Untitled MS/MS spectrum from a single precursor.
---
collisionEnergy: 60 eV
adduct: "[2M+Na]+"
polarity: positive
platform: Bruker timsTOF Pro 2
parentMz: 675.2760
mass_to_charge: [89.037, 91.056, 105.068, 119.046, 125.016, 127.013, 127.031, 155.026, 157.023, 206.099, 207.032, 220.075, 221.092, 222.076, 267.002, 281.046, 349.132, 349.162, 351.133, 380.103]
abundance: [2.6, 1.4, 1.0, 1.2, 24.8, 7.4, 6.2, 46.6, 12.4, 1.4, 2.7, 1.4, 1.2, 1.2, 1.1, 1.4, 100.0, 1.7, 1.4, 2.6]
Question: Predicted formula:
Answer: C19H19FN2O2
Question: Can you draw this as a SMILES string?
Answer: c1c(CN(CC)C(=O)c2cc(F)ccc2OC)ccc2[nH]ccc12
